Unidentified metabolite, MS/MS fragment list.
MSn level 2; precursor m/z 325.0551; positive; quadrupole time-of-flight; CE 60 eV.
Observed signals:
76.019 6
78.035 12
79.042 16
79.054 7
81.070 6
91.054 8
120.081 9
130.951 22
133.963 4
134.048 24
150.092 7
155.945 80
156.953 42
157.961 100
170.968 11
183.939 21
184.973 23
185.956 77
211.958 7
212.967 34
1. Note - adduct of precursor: [M+H]+
2. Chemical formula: C14H17BrN2O2
3. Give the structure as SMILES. O=C(c1cncc(Br)c1)N1CCC(O)C12CCCC2
